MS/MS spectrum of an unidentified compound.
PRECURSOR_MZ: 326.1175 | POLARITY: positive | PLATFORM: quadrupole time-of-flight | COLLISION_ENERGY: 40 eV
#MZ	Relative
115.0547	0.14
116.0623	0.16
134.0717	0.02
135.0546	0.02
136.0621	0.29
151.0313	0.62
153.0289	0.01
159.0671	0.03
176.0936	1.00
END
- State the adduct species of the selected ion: [M+H]+
- Neutral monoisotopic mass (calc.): 325.1094
- Give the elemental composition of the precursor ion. C17H17ClN5+
- Can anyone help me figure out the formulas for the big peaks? 176.0936 C8H10N5+, 151.0313 C9H8Cl+, 136.0621 C5H6N5+
- Which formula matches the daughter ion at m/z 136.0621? C5H6N5+
- The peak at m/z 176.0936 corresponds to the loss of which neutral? C9H7Cl
- What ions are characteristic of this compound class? 136.0621 = protonated adenine
- Top-ranked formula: C17H16ClN5
- Note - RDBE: 12
- Which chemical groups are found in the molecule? aniline nitrogen, benzene ring, imidazole, pyrimidine, aryl chloride
- Molecular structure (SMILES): C1(Nc2ncnc3c2ncn3C2CC2)CCc2cc(Cl)ccc21
- Name: N-(5-chloro-2,3-dihydro-1H-inden-1-yl)-9-cyclopropyl-9H-purin-6-amine
